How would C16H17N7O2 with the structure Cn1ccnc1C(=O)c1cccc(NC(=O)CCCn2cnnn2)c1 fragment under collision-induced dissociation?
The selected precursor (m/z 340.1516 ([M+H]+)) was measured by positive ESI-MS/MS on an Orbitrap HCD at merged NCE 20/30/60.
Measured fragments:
270.1236 100 C15H16N3O2+
127.0500 59
312.1456 41
188.0705 36 C11H10NO2+
340.1512 32 C16H18N7O2+
202.0973 28 C11H12N3O+
120.0443 23 C7H6NO+
160.0756 21 C10H10NO+
132.0444 13 C8H6NO+
146.0236 13 C8H4NO2+
227.0926 13
228.0766 7 C12H10N3O2+
83.0602 7 C4H7N2+
110.0600 6
178.0863 6 C10H12NO2+
252.1130 5 C15H14N3O+
92.0494 5 C6H6N+
56.0494 4 C3H6N+
69.0334 4 C4H5O+
